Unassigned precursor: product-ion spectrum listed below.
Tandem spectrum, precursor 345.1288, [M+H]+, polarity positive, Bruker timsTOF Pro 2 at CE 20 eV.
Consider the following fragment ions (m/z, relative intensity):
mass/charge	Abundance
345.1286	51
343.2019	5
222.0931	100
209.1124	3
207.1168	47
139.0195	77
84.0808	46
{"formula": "C15H21FN2O4S", "groups": "amide; phenol; sulfonamide; benzene ring; piperidine; aryl fluoride", "smiles": "CCS(=O)(=O)N(C)C1CCN(C(=O)c2ccc(O)cc2F)CC1", "name": "N-[1-(2-fluoro-4-hydroxybenzoyl)piperidin-4-yl]-N-methylethane-1-sulfonamide"}
